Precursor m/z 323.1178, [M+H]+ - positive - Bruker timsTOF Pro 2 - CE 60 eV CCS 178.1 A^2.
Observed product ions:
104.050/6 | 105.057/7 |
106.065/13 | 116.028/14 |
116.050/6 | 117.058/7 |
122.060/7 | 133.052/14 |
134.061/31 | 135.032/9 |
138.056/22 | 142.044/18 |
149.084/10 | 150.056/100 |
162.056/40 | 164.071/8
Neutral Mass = 322.1100
Formula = C14H18N4O3S
Groups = amide, methoxy, thioether, benzene ring
Smiles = COc1ccc(OC)c(NC(=O)C(C)Sc2nncn2C)c1
